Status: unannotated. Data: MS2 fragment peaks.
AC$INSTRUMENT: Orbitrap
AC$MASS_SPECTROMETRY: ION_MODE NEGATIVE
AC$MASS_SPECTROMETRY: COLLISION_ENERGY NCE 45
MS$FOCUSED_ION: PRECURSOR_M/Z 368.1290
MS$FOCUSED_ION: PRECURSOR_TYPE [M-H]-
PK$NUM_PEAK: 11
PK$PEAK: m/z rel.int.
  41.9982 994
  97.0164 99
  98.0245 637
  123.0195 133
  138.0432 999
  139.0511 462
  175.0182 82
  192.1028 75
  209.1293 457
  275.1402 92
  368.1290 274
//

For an [M-H]- ion, the uncharged species has mass 368.1290 + 1.0073 = 369.1363 Da.
Candidates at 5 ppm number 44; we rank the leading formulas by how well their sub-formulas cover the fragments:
C15H21FN5O3P -0.9 ppm, 100%
C16H23N3O5S +1.2 ppm, 100%
C13H24FN3O6S -1.9 ppm, 100%
C14H17F2N7O3 +0.5 ppm, 98%
Equal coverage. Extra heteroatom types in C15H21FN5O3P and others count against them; C16H23N3O5S stands (+1.2 ppm, RDBE 7).
What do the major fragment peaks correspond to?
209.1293 C11H17N2O2-, loss of C5H5NO3S
139.0511 C6H7N2O2-, loss of C10H15NO3S
138.0432 C6H6N2O2-, loss of C10H16NO3S
123.0195 C5H3N2O2-, loss of C11H19NO3S
98.0245 C4H4NO2-, loss of C12H18N2O3S
97.0164 C4H3NO2-, loss of C12H19N2O3S
41.9982 CNO-, loss of C15H22N2O4S; cyanate
For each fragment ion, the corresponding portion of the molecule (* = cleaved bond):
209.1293 *NC(=O)C1CC(=O)N(C2CCCCC2)C1
123.0195 *NC(=O)C1CC(=O)N(*)C1
Spectrum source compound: Cc1noc(C)c1S(=O)(=O)NC(=O)C1CC(=O)N(C2CCCCC2)C1, C16H23N3O5S.
